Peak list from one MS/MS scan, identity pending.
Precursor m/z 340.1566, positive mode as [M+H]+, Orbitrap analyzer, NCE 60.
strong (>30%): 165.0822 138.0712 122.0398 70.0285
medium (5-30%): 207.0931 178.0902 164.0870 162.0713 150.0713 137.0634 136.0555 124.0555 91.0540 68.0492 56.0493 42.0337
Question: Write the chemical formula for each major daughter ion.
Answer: 207.0931 C11H12FN2O+, 165.0822 C9H10FN2+, 138.0712 C8H9FN+, 122.0398 C7H5FN+, 70.0285 C3H4NO+
Question: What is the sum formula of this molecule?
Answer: C18H18FN5O
Question: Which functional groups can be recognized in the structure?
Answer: amide, aniline nitrogen, benzene ring, piperazine, imidazole, aryl fluoride
Question: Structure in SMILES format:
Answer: Cc1cn2nc(C(=O)N3CCN(c4ccccc4F)CC3)ccc2n1
